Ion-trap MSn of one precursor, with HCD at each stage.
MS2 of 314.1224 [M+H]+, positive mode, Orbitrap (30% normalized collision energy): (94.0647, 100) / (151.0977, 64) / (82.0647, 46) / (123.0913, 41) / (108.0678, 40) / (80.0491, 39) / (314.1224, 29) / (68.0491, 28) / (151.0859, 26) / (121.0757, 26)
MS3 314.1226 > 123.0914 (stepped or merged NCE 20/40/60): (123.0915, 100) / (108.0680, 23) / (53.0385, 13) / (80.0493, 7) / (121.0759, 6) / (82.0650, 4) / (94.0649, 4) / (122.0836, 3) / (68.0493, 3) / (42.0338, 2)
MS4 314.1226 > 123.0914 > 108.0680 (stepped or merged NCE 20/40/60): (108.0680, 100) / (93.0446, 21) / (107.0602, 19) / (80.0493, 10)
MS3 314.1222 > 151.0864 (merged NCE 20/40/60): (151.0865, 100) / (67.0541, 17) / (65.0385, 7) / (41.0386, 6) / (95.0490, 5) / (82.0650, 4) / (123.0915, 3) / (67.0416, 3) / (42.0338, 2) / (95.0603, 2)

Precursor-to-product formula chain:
C13H15F3N5O+ -(C6H4F3N3O)-> C7H11N2+ -(CH3)-> C6H8N2+
C13H15F3N5O+ -(C5H4F3N3)-> C8H11N2O+
FORMULA	C13H14F3N5O
SMILES	FC(F)(F)c1cccc(OC2CN(CCn3ccnn3)C2)n1
